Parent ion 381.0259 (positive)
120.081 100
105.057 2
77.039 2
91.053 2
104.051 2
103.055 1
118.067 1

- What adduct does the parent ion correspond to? [M+H]+
- If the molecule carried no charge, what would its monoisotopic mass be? 380.0194
- Identify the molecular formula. C16H17BrN2O2S
- Product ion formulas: 120.081 C8H10N+
- Enter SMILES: S(=O)(=O)(c1ccc(Br)cc1)N1CCN(c2ccccc2)CC1
- Instrument: Bruker timsTOF Pro 2
- Energy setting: 60 eV
- CCS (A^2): 177.3
